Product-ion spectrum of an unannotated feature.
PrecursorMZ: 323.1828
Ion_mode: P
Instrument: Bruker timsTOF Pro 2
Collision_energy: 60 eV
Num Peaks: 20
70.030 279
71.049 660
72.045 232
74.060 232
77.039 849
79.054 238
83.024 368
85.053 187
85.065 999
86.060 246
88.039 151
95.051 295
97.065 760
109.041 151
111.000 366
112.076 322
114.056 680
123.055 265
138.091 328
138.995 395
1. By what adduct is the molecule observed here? [M+H]+
2. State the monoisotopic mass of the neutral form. 322.1753
3. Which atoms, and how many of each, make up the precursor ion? C14H23N6O3+
4. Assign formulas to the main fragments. 97.065 C6H9O+; 85.065 C5H9O+; 77.039 C6H5+
5. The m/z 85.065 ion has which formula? C5H9O+
6. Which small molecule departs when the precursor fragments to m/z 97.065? C8H14N6O2
7. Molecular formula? C14H22N6O3
8. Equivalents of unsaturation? 7
9. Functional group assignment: urea; morpholine
10. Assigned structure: O=C(NCc1nnnn1C1CC1)N1CCOC(C2CCCO2)C1
